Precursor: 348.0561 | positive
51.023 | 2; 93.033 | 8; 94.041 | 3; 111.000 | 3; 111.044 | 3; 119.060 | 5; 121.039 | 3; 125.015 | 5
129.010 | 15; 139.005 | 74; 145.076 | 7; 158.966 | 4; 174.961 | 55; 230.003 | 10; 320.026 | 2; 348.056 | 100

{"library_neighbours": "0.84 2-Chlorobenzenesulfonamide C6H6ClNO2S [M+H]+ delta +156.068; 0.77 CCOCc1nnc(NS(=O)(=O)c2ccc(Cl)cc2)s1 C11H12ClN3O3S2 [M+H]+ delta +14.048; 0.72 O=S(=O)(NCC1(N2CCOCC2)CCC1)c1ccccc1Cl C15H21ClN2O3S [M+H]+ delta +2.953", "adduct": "[M+H]+", "candidate_formulas": "C16H14ClN3O2S (-2.0 ppm), C8H16Cl2FN7OS (-2.9 ppm), C16H11ClF5N (-3.4 ppm), C11H17ClF3N3S2 (-4.7 ppm); 54 CHNOPSFCl formulas within 5 ppm", "formula": "C16H14ClN3O2S", "fragments": "230.003 C9H9ClNO2S+, 174.961 C6H4ClO2S+, 145.076 C9H9N2+, 125.015 C7H6Cl+, 119.060 C7H7N2+", "smiles": "O=S(=O)(c1ccccc1Cl)N1CC(n2cnc3ccccc32)C1", "instrument": "Orbitrap ID-X", "collision_energy": "stepped or merged NCE 20/45/60"}
